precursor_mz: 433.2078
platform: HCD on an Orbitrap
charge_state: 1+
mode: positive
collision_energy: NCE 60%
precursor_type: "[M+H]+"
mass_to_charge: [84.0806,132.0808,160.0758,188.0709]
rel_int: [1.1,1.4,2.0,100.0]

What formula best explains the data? C21H28N4O6
Title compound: D-Ala-Lys-AMCA
Identify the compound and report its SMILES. Cc1c(CC(=O)NCCCCC(NC(=O)C(C)N)C(=O)O)c(=O)oc2cc(N)ccc12
